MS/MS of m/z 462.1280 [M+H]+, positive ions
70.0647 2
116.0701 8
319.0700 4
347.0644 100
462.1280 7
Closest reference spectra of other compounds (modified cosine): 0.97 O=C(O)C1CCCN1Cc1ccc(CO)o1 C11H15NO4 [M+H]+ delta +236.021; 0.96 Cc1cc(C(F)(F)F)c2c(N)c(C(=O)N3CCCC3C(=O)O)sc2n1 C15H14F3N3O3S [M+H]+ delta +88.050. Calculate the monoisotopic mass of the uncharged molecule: 461.1209. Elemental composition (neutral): C25H20FN3O3S. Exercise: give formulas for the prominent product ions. 347.0644 C20H12FN2OS+, 319.0700 C19H12FN2S+, 116.0701 C5H10NO2+. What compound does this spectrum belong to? 1-({[3-cyano-4-(4-fluorophenyl)-6-phenyl-2-pyridinyl]sulfanyl}acetyl)proline. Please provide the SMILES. N#Cc1c(-c2ccc(F)cc2)cc(-c2ccccc2)nc1SCC(=O)N1CCCC1C(=O)O. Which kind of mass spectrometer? Orbitrap ID-X. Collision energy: NCE 20%.
